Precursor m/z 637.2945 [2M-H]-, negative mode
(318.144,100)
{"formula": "C14H20F3N3O2", "instrument": "Bruker timsTOF Pro 2", "collision_energy": "stepped 20/40/60 eV", "ccs": "238.0"}
